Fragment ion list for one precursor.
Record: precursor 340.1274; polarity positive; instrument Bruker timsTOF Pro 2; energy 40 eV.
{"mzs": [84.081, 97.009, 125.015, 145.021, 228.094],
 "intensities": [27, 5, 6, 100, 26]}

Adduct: [M+H]+
Neutral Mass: 339.1195
Precursor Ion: C16H17F3N3O2+
Fragments: 228.094 C10H12F2N3O+, 145.021 C5H3F2N2O+, 125.015 C5H2FN2O+, 84.081 C5H10N+
Formula: C16H16F3N3O2
Rdbe: 9
Groups: amide, benzene ring, pyrrolidine, pyrazole, aryl fluoride
Smiles: O=C(c1cc(C(F)F)[nH]n1)N1CCCC1COc1ccc(F)cc1
